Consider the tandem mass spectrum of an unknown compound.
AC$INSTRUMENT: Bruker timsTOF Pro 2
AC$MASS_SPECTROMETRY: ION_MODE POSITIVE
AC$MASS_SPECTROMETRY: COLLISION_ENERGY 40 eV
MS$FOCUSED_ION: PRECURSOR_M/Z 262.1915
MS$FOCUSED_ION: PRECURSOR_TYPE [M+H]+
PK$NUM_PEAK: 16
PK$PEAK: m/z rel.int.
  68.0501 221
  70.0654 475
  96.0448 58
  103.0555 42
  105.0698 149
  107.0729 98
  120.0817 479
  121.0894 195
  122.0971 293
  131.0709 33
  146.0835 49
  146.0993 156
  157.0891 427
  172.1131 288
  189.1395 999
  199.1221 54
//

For [M+H]+ the neutral molecule weighs 262.1915 - 1.0073 = 261.1842.
Of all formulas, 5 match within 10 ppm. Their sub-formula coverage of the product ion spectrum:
C15H23N3O +0.4 ppm, 94%
C13H28NO2P -5.9 ppm, 42%
C8H20FN9 +6.3 ppm, 79%
C14H28ClNO -6.6 ppm, 37%
In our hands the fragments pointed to C15H23N3O: +0.4 ppm, RDBE 6.
Major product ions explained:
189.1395 C12H17N2+, loss of C3H7NO
172.1131 C12H14N+, loss of C3H10N2O
157.0891 C11H11N+, loss of C4H13N2O
122.0971 C8H12N+, loss of C7H12N2O
120.0817 C8H10N+, loss of C7H14N2O
70.0654 C4H8N+, loss of C11H16N2O; pyrrolinium (proline/pyrrolidine immonium)
68.0501 C4H6N+, loss of C11H18N2O
Rough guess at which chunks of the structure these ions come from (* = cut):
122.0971 *Cc1cc(C)cc(N*)c1
120.0817 *Cc1cc(C)cc(N*)c1
70.0654 *C1CCCN1
68.0501 *C1CCCN1
Verdict: N-{3-[(dimethylamino)methyl]-5-methylphenyl}pyrrolidine-2-carboxamide, formula C15H23N3O, SMILES Cc1cc(CN(C)C)cc(NC(=O)C2CCCN2)c1.
